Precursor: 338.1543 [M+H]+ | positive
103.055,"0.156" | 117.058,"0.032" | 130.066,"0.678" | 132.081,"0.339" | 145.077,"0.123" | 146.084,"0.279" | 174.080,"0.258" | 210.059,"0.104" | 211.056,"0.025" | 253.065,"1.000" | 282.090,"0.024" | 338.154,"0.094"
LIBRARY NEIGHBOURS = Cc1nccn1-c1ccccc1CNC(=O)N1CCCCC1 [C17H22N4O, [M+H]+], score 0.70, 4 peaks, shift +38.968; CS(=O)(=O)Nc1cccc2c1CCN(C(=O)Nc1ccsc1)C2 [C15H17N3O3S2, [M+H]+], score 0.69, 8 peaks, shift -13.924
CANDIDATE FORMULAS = C14H28NO4PS (-1.9 ppm), C14H17F2N7O (+2.3 ppm), C16H23N3O3S (+3.0 ppm), C8H19F4N7O3 (-4.5 ppm), C11H24ClN7OS (+5.5 ppm); 46 CHNOPSFCl formulas within 10 ppm
FORMULA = C16H23N3O3S
FRAGMENTS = 253.065 C11H13N2O3S+, 132.081 C9H10N+, 130.066 C9H8N+
SMILES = S(C)(=O)(=O)Nc1cccc2c1CCN(C(=O)NCC=C(C)C)C2
INSTRUMENT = Bruker timsTOF Pro 2
COLLISION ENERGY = 20/40/60 eV combined
CCS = 183.1
